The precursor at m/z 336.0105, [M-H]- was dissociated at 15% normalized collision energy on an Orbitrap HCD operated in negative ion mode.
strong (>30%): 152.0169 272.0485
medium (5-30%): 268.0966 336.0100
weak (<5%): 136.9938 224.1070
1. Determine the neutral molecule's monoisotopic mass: 337.0191
2. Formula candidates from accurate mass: C13H6ClF2N5O2 (-0.1 ppm), C15H12ClNO4S (+0.7 ppm), C8H18Cl2N3O3PS (-1.7 ppm), C13H11N3O4S2 (-3.9 ppm); 48 CHNOPSFCl formulas within 5 ppm
3. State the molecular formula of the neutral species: C13H11N3O4S2
4. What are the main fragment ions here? 272.0485 C13H10N3O2S-, 152.0169 C7H6NOS-, 136.9938 C6H3NOS-
5. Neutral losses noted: O2S (sulfur dioxide) to 272.0485
6. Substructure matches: amide, sulfonamide, pyridine, thiophene
7. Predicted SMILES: S1(=O)(=O)c2ccsc2C(O)=C(C(=O)Nc2ccccn2)N1C
8. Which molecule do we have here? tenoxicam
